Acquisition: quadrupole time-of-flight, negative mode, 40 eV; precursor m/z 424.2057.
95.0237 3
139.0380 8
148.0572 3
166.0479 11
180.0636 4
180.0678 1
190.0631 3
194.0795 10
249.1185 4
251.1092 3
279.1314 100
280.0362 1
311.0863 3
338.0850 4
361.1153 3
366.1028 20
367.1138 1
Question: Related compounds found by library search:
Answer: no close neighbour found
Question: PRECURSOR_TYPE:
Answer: [M+HCOO]-
Question: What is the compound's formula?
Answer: C20H27F2N3O2
Question: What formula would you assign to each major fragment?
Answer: 279.1314 C15H17F2N2O-, 194.0795 C11H10F2N-, 166.0479 C9H6F2N-
Question: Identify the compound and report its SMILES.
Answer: CC(C)CNC(=O)N1CCCC(C(=O)N2CCc3c(F)cc(F)cc3C2)C1
Question: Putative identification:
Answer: 3-(5,7-difluoro-1,2,3,4-tetrahydroisoquinoline-2-carbonyl)-N-(2-methylpropyl)piperidine-1-carboxamide
